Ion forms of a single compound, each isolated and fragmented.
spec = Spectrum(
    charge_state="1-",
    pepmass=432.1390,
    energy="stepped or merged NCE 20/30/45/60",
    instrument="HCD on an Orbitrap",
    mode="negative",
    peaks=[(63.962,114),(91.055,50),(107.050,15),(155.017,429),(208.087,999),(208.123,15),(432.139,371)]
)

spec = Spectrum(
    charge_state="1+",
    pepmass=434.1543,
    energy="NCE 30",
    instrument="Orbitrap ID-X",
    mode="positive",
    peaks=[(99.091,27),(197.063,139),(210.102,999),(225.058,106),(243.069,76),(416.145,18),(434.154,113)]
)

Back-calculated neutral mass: 433.1463 from 432.1390 as [M-H]-; 433.1470 from 434.1543 as [M+H]+.
- What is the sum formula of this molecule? C24H23N3O3S
- Peak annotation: from the [M+H]+ precursor, 225.058 C11H13O3S+, 210.102 C13H12N3+, 197.063 C10H13O2S+
- What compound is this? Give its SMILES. Cc1ccc(S(=O)(=O)CCCC(=O)Nc2ccccc2-c2nc3ccccc3[nH]2)cc1
